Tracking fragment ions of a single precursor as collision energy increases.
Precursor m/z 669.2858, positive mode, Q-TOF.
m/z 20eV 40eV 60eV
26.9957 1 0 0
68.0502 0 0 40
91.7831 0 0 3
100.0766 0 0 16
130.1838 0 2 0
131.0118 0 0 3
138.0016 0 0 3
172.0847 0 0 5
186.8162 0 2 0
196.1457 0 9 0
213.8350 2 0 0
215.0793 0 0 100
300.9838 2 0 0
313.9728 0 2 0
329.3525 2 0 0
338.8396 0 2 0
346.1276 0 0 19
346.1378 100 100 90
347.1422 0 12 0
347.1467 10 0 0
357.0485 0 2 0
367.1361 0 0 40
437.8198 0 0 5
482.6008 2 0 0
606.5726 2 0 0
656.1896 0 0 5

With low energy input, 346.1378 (C15H21N3NaO5+) is the prominent product ion; with high energy input, 215.0793 (C10H12N2NaO2+) is.
Adduct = [2M+Na]+
Fragments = 346.1378 C15H21N3NaO5+, 215.0793 C10H12N2NaO2+, 100.0766 C5H10NO+, 68.0502 C4H6N+
Formula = C15H21N3O5
Smiles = Cc1nc(C(C)(C)C)[nH]c(=O)c1C(=O)N1CCOC(C(=O)O)C1
